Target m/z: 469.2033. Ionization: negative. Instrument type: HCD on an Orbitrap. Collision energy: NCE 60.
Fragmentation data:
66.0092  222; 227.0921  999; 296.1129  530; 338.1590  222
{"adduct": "[M-H]-", "formula": "C23H30N6O3S", "groups": "amide; thioether; benzene ring; pyrimidine", "smiles": "CCCn1c(=O)c2ccc(C(=O)NC3CCCC3)cc2n2c(SCC(=O)NC(C)C)nnc12"}
